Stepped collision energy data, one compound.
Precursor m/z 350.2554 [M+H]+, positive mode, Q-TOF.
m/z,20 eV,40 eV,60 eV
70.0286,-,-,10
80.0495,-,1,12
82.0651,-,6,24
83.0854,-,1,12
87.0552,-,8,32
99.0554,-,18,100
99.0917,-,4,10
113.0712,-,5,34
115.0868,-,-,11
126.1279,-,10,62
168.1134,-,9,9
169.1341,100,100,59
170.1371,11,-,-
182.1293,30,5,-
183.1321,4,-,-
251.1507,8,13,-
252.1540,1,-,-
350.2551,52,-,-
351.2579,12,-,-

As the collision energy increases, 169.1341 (C9H17N2O+) gives way to 99.0554 (C4H7N2O+) as the dominant ion.
Note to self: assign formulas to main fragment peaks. 251.1507 C12H19N4O2+; 182.1293 C9H16N3O+; 169.1341 C9H17N2O+; 126.1279 C8H16N+; 115.0868 C5H11N2O+; 113.0712 C5H9N2O+; 99.0917 C5H11N2+; 99.0554 C4H7N2O+. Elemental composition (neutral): C18H31N5O2. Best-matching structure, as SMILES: Cc1cc(CN2CCN(C(=O)NCCN3CCCC(C)C3)CC2)no1.
